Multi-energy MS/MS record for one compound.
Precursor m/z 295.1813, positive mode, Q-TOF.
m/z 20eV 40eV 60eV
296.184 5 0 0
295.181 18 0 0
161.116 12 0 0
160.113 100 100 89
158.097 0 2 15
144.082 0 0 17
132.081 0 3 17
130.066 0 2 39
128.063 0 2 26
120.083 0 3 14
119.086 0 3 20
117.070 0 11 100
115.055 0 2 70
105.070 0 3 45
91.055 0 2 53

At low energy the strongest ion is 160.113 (C11H14N+), but at high energy 117.070 (C9H9+) outgrows it.
Note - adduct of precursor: [M+H]+. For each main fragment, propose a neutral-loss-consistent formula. 160.113 C11H14N+; 158.097 C11H12N+; 144.082 C10H10N+; 132.081 C9H10N+; 130.066 C9H8N+; 128.063 C10H8+; 120.083 C8H10N+; 119.086 C9H11+. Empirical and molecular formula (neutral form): C19H22N2O. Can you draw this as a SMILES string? Cc1ccc(NC(=O)C(C)N2CCc3ccccc3C2)cc1.
